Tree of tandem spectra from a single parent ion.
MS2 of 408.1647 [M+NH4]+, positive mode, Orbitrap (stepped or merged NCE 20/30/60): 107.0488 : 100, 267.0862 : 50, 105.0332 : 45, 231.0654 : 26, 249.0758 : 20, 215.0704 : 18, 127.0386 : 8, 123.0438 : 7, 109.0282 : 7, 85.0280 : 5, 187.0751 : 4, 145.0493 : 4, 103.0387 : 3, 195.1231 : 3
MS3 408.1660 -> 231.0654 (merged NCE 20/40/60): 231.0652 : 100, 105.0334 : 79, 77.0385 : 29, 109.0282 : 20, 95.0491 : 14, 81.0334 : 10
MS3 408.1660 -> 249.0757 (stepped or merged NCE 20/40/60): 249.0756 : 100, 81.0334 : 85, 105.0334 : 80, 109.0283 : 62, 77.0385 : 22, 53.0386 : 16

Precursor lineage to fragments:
C20H26NO8+ -(C7H15NO4)-> C13H11O4+
C20H26NO8+ -(C7H13NO3)-> C13H13O5+
- Which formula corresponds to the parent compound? C20H22O8
- Which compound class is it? Organic oxygen compounds > Organooxygen compounds > Carbohydrates and carbohydrate conjugates
- Canonical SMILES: OC1C(COC(=O)c2ccccc2)OC(Oc2ccccc2CO)C(O)C1O
- Which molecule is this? Populin
